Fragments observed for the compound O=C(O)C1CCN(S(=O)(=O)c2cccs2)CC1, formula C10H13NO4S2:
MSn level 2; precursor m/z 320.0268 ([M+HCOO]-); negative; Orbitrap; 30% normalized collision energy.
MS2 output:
tall (30-100%): [146.9574 / 230.0309 / 274.0210]
medium (5-30%): [82.9956 / 161.9683]
